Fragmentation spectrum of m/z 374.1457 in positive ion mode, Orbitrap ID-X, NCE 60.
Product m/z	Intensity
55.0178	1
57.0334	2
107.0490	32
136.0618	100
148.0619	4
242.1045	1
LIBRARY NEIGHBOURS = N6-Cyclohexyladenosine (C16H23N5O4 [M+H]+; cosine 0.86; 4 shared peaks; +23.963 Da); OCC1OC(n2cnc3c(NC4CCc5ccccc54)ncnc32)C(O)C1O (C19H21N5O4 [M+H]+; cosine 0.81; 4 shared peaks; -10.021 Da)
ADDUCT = [M+H]+
CANDIDATE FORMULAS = C17H19N5O5 (-0.5 ppm), C16H25FN3O2PS (-1.3 ppm), C10H21F6N5OS (+3.5 ppm), C19H29Cl2NS (-3.6 ppm); 42 CHNOPSFCl formulas within 5 ppm
FORMULA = C17H19N5O5
FRAGMENTS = 148.0619 C6H6N5+, 136.0618 C5H6N5+, 107.0490 C7H7O+
DIAGNOSTIC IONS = 136.0618 = protonated adenine; 107.0490 = hydroxybenzyl
CLASS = Purine nucleosides
NP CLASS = Carbohydrates / Nucleosides / Purine nucleos(t)ides
SMILES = OCC1OC(n2cnc3c(NCc4ccc(O)cc4)ncnc32)C(O)C1O
NAME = N6-(4-Hydroxybenzyl)-adenosine
REPORTED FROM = Solanum lycopersicum, Gastrodia elata
